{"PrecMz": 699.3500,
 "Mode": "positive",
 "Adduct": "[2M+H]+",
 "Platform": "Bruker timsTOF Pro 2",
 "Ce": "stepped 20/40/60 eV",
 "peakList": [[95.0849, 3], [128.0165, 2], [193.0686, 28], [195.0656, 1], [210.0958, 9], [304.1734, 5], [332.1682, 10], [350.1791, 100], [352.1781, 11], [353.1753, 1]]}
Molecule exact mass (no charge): 349.1712
What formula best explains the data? C19H27NO3S
Identified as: 4-(5-cyclohexylthiophene-3-amido)cycloheptane-1-carboxylic acid
Enter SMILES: O=C(NC1CCCC(C(=O)O)CC1)c1csc(C2CCCCC2)c1
